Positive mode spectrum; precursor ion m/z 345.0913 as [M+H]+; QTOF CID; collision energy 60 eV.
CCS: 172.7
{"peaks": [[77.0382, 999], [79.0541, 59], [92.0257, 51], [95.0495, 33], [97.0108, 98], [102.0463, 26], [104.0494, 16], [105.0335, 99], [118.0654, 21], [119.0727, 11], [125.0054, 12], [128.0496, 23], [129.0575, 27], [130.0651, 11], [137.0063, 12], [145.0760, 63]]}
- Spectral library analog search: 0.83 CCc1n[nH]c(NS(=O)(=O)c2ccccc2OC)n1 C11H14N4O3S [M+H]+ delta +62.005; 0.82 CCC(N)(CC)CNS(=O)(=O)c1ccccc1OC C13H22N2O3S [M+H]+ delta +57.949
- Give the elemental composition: C17H16N2O4S
- Note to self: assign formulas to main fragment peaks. 145.0760 C9H9N2+, 105.0335 C7H5O+, 97.0108 C5H5S+, 79.0541 C6H7+, 77.0382 C6H5+
- Hallmark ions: 77.0382 = phenyl
- Annotated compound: 2-methoxy-N-(3-methyl-5-phenyl-1,2-oxazol-4-yl)benzene-1-sulfonamide
- Give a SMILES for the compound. COc1ccccc1S(=O)(=O)Nc1c(C)noc1-c1ccccc1
